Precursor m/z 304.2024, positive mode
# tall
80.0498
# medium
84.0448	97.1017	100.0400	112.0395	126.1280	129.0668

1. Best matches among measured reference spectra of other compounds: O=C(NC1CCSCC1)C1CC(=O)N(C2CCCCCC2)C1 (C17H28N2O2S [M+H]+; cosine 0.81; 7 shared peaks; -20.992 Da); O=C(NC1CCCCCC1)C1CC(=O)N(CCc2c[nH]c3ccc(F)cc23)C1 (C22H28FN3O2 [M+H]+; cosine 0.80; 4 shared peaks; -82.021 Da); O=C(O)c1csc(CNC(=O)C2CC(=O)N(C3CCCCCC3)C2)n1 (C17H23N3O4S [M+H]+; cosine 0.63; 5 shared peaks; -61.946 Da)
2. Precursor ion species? [M+H]+
3. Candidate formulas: C10H25N9S (-0.8 ppm), C17H25N3O2 (+1.5 ppm), C15H30NO3P (-4.0 ppm), C12H26ClN7 (+4.3 ppm), C14H29N3O2S (-9.6 ppm); 10 CHNOPSFCl formulas within 10 ppm
4. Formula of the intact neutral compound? C17H25N3O2
5. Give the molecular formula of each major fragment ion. 129.0668 C5H9N2O2+; 112.0395 C5H6NO2+; 100.0400 C4H6NO2+; 84.0448 C4H6NO+; 80.0498 C5H6N+
6. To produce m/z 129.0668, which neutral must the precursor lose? C12H17N
7. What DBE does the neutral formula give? 7
8. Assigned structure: O=C(NCc1ccc[nH]1)C1CC(=O)N(C2CCCCCC2)C1
9. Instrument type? Bruker timsTOF Pro 2
10. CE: 40 eV
11. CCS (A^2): 176.0
